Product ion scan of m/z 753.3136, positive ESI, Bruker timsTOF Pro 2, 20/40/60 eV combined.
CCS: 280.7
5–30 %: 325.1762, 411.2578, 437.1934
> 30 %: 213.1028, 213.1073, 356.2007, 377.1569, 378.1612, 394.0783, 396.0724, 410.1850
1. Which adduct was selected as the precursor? [2M+H]+
2. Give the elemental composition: C21H20N4O3
3. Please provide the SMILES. Cc1cc(C)cc(-n2nc(C(=O)Nc3ccc4c(c3)OCC(=O)N4)cc2C)c1
4. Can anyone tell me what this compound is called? 1-(3,5-dimethylphenyl)-5-methyl-N-(3-oxo-3,4-dihydro-2H-1,4-benzoxazin-7-yl)-1H-pyrazole-3-carboxamide
